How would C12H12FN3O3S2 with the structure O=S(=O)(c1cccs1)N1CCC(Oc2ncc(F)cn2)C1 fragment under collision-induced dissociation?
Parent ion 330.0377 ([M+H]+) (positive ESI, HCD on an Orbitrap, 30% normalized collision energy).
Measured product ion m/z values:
68.049	83
115.030	322
146.957	999
152.053	43
155.061	22
216.015	577
